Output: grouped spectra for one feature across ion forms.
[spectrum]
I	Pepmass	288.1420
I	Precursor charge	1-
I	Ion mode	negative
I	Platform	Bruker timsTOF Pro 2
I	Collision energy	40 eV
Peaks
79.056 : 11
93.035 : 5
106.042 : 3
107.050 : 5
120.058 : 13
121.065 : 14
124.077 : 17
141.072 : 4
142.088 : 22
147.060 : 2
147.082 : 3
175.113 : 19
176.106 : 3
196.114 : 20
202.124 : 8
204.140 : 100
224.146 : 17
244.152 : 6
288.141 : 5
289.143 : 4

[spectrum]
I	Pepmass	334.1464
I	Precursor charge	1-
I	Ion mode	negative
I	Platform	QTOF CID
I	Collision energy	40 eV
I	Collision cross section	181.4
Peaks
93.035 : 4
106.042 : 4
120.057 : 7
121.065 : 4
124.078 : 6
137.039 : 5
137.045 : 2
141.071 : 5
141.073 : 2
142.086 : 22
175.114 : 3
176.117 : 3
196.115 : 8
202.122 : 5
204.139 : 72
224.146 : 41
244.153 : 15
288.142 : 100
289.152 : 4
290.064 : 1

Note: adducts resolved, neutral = 289.1493 from 288.1420 as [M-H]-, 289.1482 from 334.1464 as [M+HCOO]-.
formula	C14H21F2NO3
fragments	from the [M-H]- precursor, 224.146 C13H19FNO-; 204.140 C13H18NO-; 196.114 C11H15FNO-; 175.113 C12H15O-; 142.088 C7H12NO2-
smiles	O=C(O)CC1CCN(C(=O)C2CCC(F)(F)CC2)CC1
